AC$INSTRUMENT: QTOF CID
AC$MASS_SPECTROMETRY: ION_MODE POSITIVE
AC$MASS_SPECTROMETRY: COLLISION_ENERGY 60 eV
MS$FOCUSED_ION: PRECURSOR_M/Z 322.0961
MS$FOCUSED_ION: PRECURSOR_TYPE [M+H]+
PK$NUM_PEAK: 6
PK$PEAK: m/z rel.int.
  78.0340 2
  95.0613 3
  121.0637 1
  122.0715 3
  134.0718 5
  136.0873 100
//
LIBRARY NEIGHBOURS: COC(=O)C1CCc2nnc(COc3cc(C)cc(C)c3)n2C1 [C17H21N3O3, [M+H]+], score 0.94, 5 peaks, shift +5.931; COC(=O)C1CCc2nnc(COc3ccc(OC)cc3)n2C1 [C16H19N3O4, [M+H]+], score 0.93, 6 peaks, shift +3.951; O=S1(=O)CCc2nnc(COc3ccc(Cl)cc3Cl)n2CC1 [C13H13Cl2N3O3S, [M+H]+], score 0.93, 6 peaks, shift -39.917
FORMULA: C15H16ClN3O3
NAME: methyl 3-[(4-chlorophenoxy)methyl]-5H,6H,7H,8H-[1,2,4]triazolo[4,3-a]pyridine-6-carboxylate
SMILES: COC(=O)C1CCc2nnc(COc3ccc(Cl)cc3)n2C1
